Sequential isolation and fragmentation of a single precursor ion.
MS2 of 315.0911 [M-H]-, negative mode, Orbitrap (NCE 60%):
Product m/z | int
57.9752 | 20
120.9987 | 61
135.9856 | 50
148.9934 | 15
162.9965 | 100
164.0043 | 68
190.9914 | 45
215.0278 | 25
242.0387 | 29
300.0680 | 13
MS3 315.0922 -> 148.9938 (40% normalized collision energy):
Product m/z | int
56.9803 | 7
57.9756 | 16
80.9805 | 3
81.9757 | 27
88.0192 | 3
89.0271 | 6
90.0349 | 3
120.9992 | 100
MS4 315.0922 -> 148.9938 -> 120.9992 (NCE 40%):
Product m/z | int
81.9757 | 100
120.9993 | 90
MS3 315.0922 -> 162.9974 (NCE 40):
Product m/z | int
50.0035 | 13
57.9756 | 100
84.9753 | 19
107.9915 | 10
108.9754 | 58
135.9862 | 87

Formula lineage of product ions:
C15H15N4O2S- -(C8H12N3O)-> C7H3NOS- -(CO)-> C6H3NS-
C15H15N4O2S- -(C8H12N2O)-> C7H3N2OS-
1. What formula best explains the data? C15H16N4O2S
2. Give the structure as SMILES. CCn1nc(C)cc1C(=O)Nc1nc2ccc(OC)cc2s1
